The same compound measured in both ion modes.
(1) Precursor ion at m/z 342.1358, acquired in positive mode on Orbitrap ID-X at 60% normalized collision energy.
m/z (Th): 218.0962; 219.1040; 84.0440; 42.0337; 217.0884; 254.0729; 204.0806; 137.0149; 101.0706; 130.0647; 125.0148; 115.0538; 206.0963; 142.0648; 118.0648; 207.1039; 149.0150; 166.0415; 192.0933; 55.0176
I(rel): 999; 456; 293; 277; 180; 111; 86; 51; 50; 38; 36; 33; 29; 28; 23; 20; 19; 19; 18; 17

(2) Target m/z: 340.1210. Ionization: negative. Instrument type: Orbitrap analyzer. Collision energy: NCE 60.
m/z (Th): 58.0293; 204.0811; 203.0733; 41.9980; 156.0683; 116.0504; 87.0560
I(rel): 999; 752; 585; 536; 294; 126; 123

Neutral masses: 341.1285 from 342.1358 as [M+H]+, 341.1283 from 340.1210 as [M-H]-.
Which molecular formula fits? C19H20ClN3O
Which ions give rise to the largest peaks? from the [M-H]- precursor, 204.0811 C15H10N-; 203.0733 C15H9N-; 156.0683 C10H8N2-; 58.0293 C2H4NO-; 41.9980 CNO-
SMILES: NC(=O)CCNCC(c1ccccc1Cl)c1c[nH]c2ccccc12
